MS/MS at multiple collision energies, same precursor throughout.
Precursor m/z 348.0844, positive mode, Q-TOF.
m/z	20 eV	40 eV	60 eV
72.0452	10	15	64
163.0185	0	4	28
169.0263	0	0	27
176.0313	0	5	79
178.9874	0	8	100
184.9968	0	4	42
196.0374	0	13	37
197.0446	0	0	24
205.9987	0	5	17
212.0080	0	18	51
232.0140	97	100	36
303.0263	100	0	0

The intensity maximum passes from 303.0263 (C11H7ClF3N4O+) at low energy to 178.9874 (C7H3ClF3+) at high energy.
Which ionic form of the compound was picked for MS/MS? [M+H]+. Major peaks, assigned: 303.0263 C11H7ClF3N4O+; 197.0446 C10H5N4O+; 178.9874 C7H3ClF3+; 72.0452 C3H6NO+. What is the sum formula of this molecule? C13H13ClF3N5O. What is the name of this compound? 1-({1-[2-chloro-5-(trifluoromethyl)phenyl]-1H-1,2,3-triazol-4-yl}methyl)-3,3-dimethylurea. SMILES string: CN(C)C(=O)NCc1cn(-c2cc(C(F)(F)F)ccc2Cl)nn1.
